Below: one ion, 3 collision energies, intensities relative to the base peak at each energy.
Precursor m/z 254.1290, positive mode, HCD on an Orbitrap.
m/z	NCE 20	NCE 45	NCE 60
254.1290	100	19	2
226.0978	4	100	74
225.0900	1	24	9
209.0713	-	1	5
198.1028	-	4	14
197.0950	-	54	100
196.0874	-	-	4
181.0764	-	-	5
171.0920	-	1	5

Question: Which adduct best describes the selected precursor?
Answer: [M+H]+
Question: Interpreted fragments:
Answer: 226.0978 C13H12N3O+, 225.0900 C13H11N3O+, 198.1028 C12H12N3+
Question: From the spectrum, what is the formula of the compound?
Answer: C15H15N3O
Question: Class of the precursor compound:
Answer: Quinolines and derivatives / Benzoquinolines
Question: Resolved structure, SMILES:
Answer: CCOc1ccc2nc3cc(N)ccc3c(N)c2c1
Question: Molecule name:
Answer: Ethacridine
